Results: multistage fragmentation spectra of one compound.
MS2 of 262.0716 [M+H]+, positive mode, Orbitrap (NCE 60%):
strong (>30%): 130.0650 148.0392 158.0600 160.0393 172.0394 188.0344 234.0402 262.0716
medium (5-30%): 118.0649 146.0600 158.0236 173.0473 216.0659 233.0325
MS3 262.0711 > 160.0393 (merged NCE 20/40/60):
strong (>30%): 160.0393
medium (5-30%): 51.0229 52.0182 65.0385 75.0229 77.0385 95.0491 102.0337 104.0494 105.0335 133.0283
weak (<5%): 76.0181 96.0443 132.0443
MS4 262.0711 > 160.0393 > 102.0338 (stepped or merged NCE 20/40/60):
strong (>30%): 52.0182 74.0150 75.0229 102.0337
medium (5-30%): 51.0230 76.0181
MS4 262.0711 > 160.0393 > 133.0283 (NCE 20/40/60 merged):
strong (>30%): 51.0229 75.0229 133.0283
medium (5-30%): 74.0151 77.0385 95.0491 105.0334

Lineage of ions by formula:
C13H12NO5+ -(C4H6O3)-> C9H6NO2+ -(C2H2O2)-> C7H4N+
C13H12NO5+ -(C4H6O3)-> C9H6NO2+ -(CHN)-> C8H5O2+
1. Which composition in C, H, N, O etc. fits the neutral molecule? C13H11NO5
2. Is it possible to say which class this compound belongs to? Organoheterocyclic compounds > Quinolines and derivatives > Quinoline carboxylic acids
3. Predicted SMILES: CCn1cc(C(=O)O)c(=O)c2cc3c(cc21)OCO3
4. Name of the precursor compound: oxolinic acid
